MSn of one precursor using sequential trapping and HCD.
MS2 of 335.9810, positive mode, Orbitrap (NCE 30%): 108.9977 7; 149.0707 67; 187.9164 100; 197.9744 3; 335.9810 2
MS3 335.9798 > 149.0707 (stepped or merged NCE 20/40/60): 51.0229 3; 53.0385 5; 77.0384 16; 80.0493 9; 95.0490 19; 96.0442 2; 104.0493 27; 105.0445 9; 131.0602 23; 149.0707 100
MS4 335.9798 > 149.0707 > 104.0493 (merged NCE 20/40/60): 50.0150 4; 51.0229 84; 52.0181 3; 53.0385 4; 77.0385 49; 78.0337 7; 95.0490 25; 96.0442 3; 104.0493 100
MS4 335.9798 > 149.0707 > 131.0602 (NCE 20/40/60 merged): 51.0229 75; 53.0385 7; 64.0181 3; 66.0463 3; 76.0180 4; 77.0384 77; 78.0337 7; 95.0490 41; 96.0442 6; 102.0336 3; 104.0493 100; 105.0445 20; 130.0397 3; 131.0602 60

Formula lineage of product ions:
C13H11BrN3OS+ -(C5H2BrNS)-> C8H9N2O+ -(CH3NO)-> C7H6N+
C13H11BrN3OS+ -(C5H2BrNS)-> C8H9N2O+ -(H2O)-> C8H7N2+
ADDUCT	[M+H]+
FORMULA	C13H10BrN3OS
SMILES	Cc1cc(C)n(N=Cc2ccc(Br)s2)c(=O)c1C#N
